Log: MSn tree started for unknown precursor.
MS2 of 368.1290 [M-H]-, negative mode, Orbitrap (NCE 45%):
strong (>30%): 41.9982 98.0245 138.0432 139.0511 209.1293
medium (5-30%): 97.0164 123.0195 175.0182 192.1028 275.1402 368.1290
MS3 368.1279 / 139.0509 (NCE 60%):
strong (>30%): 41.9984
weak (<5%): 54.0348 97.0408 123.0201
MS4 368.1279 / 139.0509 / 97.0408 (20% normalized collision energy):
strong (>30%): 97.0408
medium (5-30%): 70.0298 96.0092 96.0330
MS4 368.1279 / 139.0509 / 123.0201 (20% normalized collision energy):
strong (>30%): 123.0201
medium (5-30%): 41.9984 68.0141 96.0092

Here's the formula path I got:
C16H22N3O5S-, minus C10H15NO3S gives C6H7N2O2-, minus C2H2O gives C4H5N2O-
C16H22N3O5S-, minus C10H15NO3S gives C6H7N2O2-, minus CH4 gives C5H3N2O2-
Q: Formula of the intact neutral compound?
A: C16H23N3O5S
Q: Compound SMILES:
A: Cc1noc(C)c1S(=O)(=O)NC(=O)C1CC(=O)N(C2CCCCC2)C1
